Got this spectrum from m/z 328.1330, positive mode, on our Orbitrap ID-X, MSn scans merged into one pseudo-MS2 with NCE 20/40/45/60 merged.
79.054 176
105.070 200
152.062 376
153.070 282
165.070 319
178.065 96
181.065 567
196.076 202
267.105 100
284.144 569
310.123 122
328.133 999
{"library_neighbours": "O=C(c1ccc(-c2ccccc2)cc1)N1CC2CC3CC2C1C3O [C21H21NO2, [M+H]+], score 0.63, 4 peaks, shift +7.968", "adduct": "[M+H]+", "formula": "C22H17NO2", "precursor_ion": "C22H18NO2+", "smiles": "Cc1ccc(-n2c(=O)c3ccccc3c3ccccc3c2=O)c(C)c1"}
